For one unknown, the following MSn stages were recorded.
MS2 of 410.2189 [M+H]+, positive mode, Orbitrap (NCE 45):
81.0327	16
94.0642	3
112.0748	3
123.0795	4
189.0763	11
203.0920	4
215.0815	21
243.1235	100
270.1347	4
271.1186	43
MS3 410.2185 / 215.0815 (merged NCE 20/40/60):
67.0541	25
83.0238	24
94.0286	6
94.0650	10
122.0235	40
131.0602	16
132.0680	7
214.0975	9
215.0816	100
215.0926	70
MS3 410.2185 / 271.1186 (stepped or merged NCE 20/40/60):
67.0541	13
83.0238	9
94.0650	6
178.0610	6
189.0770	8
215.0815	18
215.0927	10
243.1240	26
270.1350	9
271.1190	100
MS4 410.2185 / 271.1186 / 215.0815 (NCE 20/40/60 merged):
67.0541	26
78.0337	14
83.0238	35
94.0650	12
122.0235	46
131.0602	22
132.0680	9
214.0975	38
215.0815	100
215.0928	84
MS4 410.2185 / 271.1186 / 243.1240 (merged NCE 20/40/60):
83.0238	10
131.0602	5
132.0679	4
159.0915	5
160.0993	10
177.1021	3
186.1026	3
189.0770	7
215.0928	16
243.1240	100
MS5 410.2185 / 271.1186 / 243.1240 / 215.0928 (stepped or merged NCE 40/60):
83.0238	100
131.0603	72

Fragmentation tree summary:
C22H28N5O3+, minus C8H13NO gives C14H15N4O2+, minus C2H4N2 gives C12H11N2O2+
C22H28N5O3+, minus C8H13NO gives C14H15N4O2+, minus CO gives C13H15N4O+, minus C2H4 gives C11H11N4O+
Formula: C22H27N5O3
Smiles: c1coc(CCC(C)NC(=O)C2CCCN(c3ccc(-c4nc(C)no4)cn3)C2)c1
